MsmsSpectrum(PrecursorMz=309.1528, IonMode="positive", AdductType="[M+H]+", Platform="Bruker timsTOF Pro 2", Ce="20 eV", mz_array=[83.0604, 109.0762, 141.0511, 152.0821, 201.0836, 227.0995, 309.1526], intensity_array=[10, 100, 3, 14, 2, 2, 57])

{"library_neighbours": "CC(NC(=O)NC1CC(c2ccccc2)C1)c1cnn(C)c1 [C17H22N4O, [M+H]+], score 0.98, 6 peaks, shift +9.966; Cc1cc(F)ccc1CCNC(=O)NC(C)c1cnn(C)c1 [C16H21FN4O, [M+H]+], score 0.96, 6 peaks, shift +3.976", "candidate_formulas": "C14H25FO4S (-0.8 ppm), C15H18F2N4O (+2.1 ppm), C18H17FN4 (+5.8 ppm); 27 CHNOPSFCl formulas within 10 ppm", "formula": "C15H18F2N4O", "groups": "urea; benzene ring; pyrazole; aryl fluoride", "smiles": "CC(NC(=O)NC(C)c1ccc(F)cc1F)c1cnn(C)c1"}
